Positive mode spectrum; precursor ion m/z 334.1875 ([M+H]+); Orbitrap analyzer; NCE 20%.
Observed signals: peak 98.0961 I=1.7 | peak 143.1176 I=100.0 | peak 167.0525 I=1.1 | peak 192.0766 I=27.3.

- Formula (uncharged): C16H23N5O3
- Notes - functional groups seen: amide; lactam; urea; pyridine
- What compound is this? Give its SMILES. CCN1CCCC(NC(=O)Nc2ccc(C(=O)N(C)C)cn2)C1=O
- State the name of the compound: 6-{[(1-ethyl-2-oxopiperidin-3-yl)carbamoyl]amino}-N,N-dimethylpyridine-3-carboxamide
